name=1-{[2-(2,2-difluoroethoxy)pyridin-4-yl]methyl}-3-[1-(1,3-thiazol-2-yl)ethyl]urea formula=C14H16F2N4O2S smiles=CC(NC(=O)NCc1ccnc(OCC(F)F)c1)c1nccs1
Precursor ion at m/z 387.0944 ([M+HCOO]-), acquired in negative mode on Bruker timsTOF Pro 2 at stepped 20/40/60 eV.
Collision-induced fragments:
83.992 58 C3H2NS-
158.042 37 C7H6F2NO-
213.048 128 C9H7F2N2O2-
256.090 65 C11H12F2N3O2-
268.091 129
307.102 53
341.089 999 C14H15F2N4O2S-
CCS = 192.1
